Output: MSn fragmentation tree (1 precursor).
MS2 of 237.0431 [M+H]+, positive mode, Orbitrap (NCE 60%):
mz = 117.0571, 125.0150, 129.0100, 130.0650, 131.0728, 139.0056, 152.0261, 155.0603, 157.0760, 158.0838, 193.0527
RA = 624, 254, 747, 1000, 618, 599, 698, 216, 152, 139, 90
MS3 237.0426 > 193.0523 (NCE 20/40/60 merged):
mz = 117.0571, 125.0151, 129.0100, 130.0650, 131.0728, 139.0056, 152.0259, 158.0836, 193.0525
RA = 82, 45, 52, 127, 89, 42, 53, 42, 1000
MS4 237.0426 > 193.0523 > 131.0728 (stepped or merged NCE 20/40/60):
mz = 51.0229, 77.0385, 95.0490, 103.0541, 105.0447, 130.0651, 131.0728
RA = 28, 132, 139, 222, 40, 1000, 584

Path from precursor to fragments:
C11H10ClN2O2+ -(CO2)-> C10H10ClN2+
FORMULA	C11H9ClN2O2
SMILES	c1(Cl)cccc(-n2ncc(C(=O)O)c2C)c1
NAME	1-(3-chlorophenyl)-5-methyl-1H-pyrazole-4-carboxylic acid
